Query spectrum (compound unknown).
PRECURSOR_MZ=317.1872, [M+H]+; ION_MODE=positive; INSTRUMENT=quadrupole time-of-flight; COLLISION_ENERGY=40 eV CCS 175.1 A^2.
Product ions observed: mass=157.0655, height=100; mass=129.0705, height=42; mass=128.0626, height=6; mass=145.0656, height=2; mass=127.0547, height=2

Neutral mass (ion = [M+H]+): 317.1872 - 1.0073 = 316.1799 Da.
26 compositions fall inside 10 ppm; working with C18H24N2O3 (+3.9 ppm; RDBE 8).
Annotated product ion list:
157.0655 C11H9O+, loss of C7H16N2O2
129.0705 C10H9+, loss of C8H16N2O3
128.0626 C10H8+, loss of C8H17N2O3
What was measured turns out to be O(c1ccc2ccccc2c1CNC(=O)NCC(C)O)C(C)C, i.e. C18H24N2O3.
